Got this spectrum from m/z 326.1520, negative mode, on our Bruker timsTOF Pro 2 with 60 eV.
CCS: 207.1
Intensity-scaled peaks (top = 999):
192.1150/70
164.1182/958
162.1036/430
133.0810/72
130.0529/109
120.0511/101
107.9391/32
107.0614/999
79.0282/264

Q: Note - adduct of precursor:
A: [M-H]-
Q: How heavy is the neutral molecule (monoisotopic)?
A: 327.1594
Q: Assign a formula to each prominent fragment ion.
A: 164.1182 C9H14N3-; 162.1036 C9H12N3-; 107.0614 C6H7N2-
Q: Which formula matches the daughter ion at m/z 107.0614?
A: C6H7N2-
Q: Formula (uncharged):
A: C15H22FN3O4
Q: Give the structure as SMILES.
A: CCOC(=O)c1[nH]c(C2CCN(C(=O)OCCF)CC2)nc1C
